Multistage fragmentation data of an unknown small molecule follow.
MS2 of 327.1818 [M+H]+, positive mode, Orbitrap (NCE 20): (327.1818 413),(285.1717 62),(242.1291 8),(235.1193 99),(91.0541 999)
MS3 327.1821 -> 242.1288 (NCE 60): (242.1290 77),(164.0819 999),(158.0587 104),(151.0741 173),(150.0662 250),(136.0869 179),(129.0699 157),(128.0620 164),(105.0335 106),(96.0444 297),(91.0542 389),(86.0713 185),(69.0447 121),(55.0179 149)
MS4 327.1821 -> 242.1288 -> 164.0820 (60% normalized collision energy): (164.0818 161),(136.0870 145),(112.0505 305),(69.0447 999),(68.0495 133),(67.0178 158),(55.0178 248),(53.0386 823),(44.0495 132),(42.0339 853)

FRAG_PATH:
C18H23N4O2+ -(C4H7NO)-> C14H16N3O+ -(C6H6)-> C8H10N3O+
formula: C18H22N4O2
smiles: CC(=O)N1CCN(c2nc(C)cc(OCc3ccccc3)n2)CC1
